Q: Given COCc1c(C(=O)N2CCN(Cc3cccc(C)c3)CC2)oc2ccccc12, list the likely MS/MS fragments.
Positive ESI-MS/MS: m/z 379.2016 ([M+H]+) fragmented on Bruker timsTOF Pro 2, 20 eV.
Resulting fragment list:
strong (>30%): 347.176 242.106
medium (5-30%): 187.124 188.131 202.087 105.071 379.203
weak (<5%): 159.045
CCS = 195.9
